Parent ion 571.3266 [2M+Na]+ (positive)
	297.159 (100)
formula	C16H22N2O2
instrument	Bruker timsTOF Pro 2
collision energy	60 eV
ccs	241.5
